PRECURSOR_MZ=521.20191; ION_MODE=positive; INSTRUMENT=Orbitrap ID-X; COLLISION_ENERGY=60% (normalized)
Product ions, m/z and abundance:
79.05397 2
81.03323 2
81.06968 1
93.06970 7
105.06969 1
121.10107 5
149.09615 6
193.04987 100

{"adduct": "[M+H]+", "candidate_formulas": "C26H32O11 (+0.3 ppm), C25H36ClF2O5P (-2.0 ppm), C24H28F3N6O2P (-3.3 ppm), C28H32N4O2S2 (-3.9 ppm), C15H34ClN8O8P (+4.0 ppm); 212 CHNOPSFCl formulas within 5 ppm", "formula": "C26H32O11", "fragments": "193.04987 C10H9O4+; 149.09615 C10H13O+; 93.06970 C7H9+", "np_class": "Polyketides; Chromanes", "name": "cypellocarpin C", "smiles": "Cc1cc(=O)c2c(O)cc(OC3OC(COC(=O)C4=CCC(C(C)(C)O)CC4)C(O)C(O)C3O)cc2o1", "main_family": "Myrtaceae"}
